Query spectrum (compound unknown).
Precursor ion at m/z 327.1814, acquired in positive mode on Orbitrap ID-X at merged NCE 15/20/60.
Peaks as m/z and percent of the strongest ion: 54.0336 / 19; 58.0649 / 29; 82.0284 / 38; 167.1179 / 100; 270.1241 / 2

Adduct [M+H]+ -> M = 327.1814 - 1.0073 = 326.1741 Da
Mass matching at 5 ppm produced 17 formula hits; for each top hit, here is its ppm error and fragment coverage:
C18H22N4O2 -0.5 ppm, 100%
C9H24FN8O2P -0.8 ppm, 100%
C13H22F4N4O +3.5 ppm, 99%
C15H23FN4O3 -4.0 ppm, 99%
Rather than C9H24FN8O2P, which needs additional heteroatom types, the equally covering C18H22N4O2 is selected (-0.5 ppm, RDBE 10).
Assigned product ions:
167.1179 C9H15N2O+, loss of C9H8N2O
82.0284 C4H4NO+, loss of C14H19N3O
58.0649 C3H8N+, loss of C15H15N3O2
54.0336 C3H4N+, loss of C15H19N3O2
Output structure CCc1nocc1CN(C)C(C)c1nnc(-c2cccc(C)c2)o1, formula C18H22N4O2.
Caveat: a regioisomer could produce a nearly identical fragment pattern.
